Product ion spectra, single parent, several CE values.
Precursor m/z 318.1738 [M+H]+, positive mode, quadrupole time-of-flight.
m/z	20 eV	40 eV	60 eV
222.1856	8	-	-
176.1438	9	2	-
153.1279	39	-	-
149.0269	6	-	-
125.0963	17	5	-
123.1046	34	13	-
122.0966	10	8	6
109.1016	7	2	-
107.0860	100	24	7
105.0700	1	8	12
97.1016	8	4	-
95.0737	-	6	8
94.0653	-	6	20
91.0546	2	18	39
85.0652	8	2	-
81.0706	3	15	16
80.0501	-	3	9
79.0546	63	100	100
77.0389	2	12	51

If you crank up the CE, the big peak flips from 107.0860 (C8H11+) to 79.0546 (C6H7+).
- Interpreted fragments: 153.1279 C10H17O+, 125.0963 C8H13O+, 123.1046 C8H13N+, 122.0966 C8H12N+, 107.0860 C8H11+, 105.0700 C8H9+, 94.0653 C6H8N+, 91.0546 C7H7+
- Formula: C15H27NO4S
- Structural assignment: CCOC1CC(NS(=O)(=O)C2(COC)CC2)C12CCCC2
